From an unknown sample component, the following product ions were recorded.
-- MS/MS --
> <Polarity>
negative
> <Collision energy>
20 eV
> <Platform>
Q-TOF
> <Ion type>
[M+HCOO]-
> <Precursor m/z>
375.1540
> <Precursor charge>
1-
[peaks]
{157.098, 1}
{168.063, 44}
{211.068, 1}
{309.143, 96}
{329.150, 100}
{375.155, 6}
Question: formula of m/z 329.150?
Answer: C16H20F3N2O2-
Question: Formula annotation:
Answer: C16H21F3N2O2
Question: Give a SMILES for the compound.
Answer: CC1(C)C(O)CC1NC(=O)NC(Cc1ccccc1)C(F)(F)F
